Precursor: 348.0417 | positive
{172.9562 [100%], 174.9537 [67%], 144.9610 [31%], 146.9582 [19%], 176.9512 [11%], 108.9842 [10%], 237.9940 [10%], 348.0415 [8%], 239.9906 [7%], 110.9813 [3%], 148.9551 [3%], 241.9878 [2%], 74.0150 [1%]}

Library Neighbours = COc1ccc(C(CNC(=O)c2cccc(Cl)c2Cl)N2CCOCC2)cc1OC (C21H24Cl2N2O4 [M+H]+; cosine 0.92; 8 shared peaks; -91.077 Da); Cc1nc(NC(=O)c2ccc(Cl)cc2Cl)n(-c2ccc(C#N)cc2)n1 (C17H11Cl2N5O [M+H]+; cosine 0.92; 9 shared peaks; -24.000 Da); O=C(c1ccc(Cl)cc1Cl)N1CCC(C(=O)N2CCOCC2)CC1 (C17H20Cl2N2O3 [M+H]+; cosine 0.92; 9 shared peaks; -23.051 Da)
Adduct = [M+H]+
Formula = C15H11Cl2N5O
Smiles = Cc1ccc(-n2nccc2NC(=O)c2ccc(Cl)cc2Cl)nn1
Instrument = Bruker timsTOF Pro 2
Collision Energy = 20/40/60 eV combined
Ccs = 174.8
